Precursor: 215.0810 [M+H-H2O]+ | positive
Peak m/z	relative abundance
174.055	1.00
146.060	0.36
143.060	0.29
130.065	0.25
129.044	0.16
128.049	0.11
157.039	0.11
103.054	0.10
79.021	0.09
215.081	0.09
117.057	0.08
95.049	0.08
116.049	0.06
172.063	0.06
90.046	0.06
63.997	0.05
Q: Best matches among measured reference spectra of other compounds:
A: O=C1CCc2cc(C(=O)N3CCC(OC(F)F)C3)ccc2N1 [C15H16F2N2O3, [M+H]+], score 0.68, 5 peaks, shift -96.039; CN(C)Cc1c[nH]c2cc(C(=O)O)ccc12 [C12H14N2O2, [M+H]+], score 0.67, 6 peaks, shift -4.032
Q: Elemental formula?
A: C12H12N2O3
Q: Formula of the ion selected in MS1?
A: C12H11N2O2+
Q: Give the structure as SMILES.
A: COc1ccc(C)cc1-n1ccc(C(=O)O)n1
Q: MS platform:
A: Orbitrap ID-X
Q: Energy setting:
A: merged NCE 20/45/60
